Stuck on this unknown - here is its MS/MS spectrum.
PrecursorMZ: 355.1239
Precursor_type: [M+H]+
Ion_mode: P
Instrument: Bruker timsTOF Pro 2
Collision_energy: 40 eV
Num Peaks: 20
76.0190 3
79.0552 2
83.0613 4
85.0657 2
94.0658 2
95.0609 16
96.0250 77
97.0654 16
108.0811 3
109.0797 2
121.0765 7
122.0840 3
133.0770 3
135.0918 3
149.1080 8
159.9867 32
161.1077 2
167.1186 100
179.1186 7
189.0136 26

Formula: C15H19FN4O3S
Smiles: Cn1nccc1C1OCCCC1CNS(=O)(=O)c1cncc(F)c1
